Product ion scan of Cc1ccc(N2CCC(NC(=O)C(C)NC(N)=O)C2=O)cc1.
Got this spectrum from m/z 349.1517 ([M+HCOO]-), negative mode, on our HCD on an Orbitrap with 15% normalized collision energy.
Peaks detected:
strong (>30%): 44.9977 260.1396 [C14H18N3O2-] 303.1456 [C15H19N4O3-]
medium (5-30%): 41.9981 [CNO-]
